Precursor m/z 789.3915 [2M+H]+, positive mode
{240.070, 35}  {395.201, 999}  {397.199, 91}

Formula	C20H30N2O4S
Precursor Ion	C40H61N4O8S2+
Fragments	240.070 C11H14NO3S+
Smiles	CCOC1CC2(CCN(C(=O)c3cc(C)c(C)c(S(=O)(=O)N(C)C)c3)C2)C1
Instrument	Bruker timsTOF Pro 2
Collision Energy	40 eV
Ccs	284.0
